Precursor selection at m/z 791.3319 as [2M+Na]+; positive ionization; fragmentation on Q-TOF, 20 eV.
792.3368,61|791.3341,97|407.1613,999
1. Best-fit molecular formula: C19H21FN6O2
2. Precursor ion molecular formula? C38H42F2N12NaO4+
